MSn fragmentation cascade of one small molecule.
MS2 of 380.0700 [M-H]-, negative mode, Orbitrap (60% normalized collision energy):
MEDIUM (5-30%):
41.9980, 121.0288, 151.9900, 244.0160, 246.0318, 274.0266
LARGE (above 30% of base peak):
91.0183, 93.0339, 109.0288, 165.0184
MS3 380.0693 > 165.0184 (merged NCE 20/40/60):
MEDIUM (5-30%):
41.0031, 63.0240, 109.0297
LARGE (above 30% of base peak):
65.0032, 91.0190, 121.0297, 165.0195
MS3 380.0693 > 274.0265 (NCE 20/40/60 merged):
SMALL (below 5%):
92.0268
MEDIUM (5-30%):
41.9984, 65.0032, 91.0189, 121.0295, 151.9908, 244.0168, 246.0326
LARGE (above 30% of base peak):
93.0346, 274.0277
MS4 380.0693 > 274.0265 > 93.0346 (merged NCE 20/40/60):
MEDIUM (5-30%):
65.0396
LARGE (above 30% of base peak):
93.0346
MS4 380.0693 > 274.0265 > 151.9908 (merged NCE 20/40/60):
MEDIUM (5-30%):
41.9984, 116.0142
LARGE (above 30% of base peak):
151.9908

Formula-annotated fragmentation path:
C21H15ClNO4- -(C7H6O)-> C14H9ClNO3- -(C8H4ClNO2)-> C6H5O-
C21H15ClNO4- -(C7H6O)-> C14H9ClNO3- -(C7H6O2)-> C7H3ClNO-
Question: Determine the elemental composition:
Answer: C21H16ClNO4
Question: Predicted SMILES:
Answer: O=C(Nc1ccc(Cl)cc1C(O)c1ccccc1)c1ccc2c(c1)OCO2
